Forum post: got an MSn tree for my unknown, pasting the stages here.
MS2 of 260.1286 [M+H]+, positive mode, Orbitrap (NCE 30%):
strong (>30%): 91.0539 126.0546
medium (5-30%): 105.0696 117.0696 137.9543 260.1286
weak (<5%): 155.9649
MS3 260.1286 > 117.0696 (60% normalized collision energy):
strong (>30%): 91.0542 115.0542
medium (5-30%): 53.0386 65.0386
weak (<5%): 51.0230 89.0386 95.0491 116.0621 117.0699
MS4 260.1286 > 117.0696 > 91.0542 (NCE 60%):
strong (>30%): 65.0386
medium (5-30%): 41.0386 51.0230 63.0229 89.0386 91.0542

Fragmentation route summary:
C15H18NO3+ -(C6H9NO3)-> C9H9+ -(C2H2)-> C7H7+
Formula: C15H17NO3
Smiles: Cc1c(O)c(=O)ccn1C(CO)Cc1ccccc1
